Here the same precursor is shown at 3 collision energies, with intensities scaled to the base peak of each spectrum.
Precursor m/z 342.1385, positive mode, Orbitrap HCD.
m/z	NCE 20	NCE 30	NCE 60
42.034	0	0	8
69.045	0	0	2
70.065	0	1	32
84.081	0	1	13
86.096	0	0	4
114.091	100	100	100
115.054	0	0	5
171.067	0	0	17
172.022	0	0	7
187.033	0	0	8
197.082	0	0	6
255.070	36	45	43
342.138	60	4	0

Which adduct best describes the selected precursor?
[M+H]+
Determine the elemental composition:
C17H19N5OS
Can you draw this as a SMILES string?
c1ccc(-c2cc(SCCN3CCOCC3)n3ncnc3n2)cc1
